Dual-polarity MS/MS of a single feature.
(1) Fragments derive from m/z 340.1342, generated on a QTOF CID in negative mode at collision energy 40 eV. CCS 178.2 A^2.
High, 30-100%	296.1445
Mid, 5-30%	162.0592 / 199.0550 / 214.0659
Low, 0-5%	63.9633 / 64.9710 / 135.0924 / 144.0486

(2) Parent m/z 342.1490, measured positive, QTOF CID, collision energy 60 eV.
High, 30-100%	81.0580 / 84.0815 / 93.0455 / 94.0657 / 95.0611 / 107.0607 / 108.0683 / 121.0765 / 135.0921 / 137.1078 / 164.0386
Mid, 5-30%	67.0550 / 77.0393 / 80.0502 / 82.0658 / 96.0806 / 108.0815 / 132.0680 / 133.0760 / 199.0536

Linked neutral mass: 341.1415 from 340.1342 as [M-H]-; 341.1417 from 342.1490 as [M+H]+
{"formula": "C15H23N3O4S", "fragments": "from the [M+H]+ precursor, 135.0921 C8H11N2+; 121.0765 C7H9N2+; 94.0657 C6H8N+; 93.0455 C5H5N2+; 84.0815 C5H10N+", "smiles": "Cn1nc2c(c1S(=O)(=O)N1CCCCC1CC(=O)O)CCCC2"}
